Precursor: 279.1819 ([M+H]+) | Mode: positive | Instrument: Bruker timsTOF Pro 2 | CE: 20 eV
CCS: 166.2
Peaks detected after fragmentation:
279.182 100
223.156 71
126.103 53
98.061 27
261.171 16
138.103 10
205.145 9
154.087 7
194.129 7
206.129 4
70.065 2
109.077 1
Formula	C14H22N4O2
Smiles	CCC(=O)N1CCC(C(=O)Nc2cn(C)nc2CC)C1
Name	N-(3-ethyl-1-methyl-1H-pyrazol-4-yl)-1-propanoylpyrrolidine-3-carboxamide
